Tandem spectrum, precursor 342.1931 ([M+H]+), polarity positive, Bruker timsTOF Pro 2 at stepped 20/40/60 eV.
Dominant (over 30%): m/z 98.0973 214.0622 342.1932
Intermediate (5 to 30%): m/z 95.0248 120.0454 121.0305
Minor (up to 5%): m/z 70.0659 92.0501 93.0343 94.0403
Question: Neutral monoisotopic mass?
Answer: 341.1852
Question: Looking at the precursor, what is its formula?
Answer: C18H24N5O2+
Question: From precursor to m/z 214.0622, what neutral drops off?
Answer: C7H16N2
Question: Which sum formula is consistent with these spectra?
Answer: C18H23N5O2
Question: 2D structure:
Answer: c1cc(C(=O)N(C)C2CCCN(C)C2)ccc1NC(=O)c1cc[nH]n1
Question: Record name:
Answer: N-{4-[methyl(1-methylpiperidin-3-yl)carbamoyl]phenyl}-1H-pyrazole-3-carboxamide
